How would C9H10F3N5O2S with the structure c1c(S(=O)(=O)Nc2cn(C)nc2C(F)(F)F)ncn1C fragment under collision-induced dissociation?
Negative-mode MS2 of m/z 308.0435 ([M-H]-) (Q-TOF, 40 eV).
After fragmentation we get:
strong (>30%): 81.0463 [C4H5N2-] 145.0080 [C4H5N2O2S-] 293.0208 [C8H6F3N5O2S-]
medium (5-30%): 229.0581 308.0442 [C9H9F3N5O2S-]
weak (<5%): 96.0329
CCS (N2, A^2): 158.3
